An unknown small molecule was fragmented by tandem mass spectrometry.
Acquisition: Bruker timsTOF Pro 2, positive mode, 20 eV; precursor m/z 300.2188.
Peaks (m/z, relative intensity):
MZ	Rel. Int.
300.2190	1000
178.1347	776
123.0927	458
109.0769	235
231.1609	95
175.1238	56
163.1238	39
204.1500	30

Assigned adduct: [M+H]+. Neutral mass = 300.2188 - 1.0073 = 299.2115 Da.
Filtering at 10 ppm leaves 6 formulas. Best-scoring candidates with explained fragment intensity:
C17H25N5 +1.8 ppm, 100%
C14H26FN5O -2.1 ppm, 89%
C16H30ClN3 -4.4 ppm, 47%
C16H29NO4 +6.2 ppm, 52%
C14H29N5S -9.5 ppm, 89%
Most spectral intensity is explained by C17H25N5; it sits at +1.8 ppm with RDBE 8.
Formulas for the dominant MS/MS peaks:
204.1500 C12H18N3+, loss of C5H8N2
178.1347 C10H16N3+, loss of C7H10N2
175.1238 C11H15N2+, loss of C6H11N3
163.1238 C10H15N2+, loss of C7H11N3
123.0927 C7H11N2+, loss of C10H15N3
109.0769 C6H9N2+, loss of C11H17N3
Cleaved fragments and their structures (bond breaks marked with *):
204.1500 *CN1CCCC1c1nc2c([nH]1)CCCC2
178.1347 *C1CCCN1Cc1ccnn1CC
175.1238 *CCCC(*)c1nc2c([nH]1)CCCC2
163.1238 *CCC(*)c1nc2c([nH]1)CCCC2
The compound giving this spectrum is 2-{1-[(1-ethyl-1H-pyrazol-5-yl)methyl]pyrrolidin-2-yl}-4,5,6,7-tetrahydro-1H-1,3-benzodiazole, C17H25N5, SMILES CCn1nccc1CN1CCCC1c1nc2c([nH]1)CCCC2.
